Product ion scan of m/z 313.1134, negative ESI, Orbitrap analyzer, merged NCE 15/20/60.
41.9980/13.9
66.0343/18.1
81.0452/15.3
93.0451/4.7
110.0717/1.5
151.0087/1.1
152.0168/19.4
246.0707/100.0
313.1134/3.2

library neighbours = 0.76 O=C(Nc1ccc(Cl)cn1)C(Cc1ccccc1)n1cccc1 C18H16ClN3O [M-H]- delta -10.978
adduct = [M-H]-
formula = C16H18N4OS
fragments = 246.0707 C12H12N3OS-, 93.0451 C5H5N2-, 81.0452 C4H5N2-, 66.0343 C4H4N-, 41.9980 CNO-
diagnostic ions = 41.9980 = cyanate
groups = amide, thiophene, imidazole
smiles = c1cscc1C(CC(=O)NCCc1cnc[nH]1)n1cccc1
